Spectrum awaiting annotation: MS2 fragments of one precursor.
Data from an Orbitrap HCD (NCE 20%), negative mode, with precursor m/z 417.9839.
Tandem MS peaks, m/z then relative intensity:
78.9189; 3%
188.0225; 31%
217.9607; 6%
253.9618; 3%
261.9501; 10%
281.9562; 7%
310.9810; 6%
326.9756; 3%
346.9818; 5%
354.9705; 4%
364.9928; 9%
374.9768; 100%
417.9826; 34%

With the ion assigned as [M-H]-, the free molecule has mass 417.9839 + 1.0073 = 418.9912.
Elemental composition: C17H11BrFN3O4, -1.2 ppm, RDBE 13.
Going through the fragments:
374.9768 C16H9BrFN2O3-, loss of isocyanic acid (CHNO)
310.9810 C15H8BrN2O-, loss of C2H2FNO3
261.9501 C11H5BrNO2-, loss of C6H5FN2O2
253.9618 C10H6BrFNO-, loss of C7H4N2O3
188.0225 C9H4N2O3-, loss of C8H6BrFNO
Result: Ranirestat | C17H11BrFN3O4 | O=C1CC2(C(=O)N1)C(=O)N(Cc1ccc(Br)cc1F)C(=O)c1cccn12
Compound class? Halobenzenes
